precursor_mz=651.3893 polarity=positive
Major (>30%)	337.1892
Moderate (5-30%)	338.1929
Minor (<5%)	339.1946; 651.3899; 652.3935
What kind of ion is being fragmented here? [2M+Na]+. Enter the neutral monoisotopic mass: 314.1994. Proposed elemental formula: C19H26N2O2. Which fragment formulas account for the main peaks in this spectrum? 337.1892 C19H26N2NaO2+. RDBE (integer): 8. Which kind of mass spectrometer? Bruker timsTOF Pro 2. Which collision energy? 20 eV. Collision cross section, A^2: 265.9.
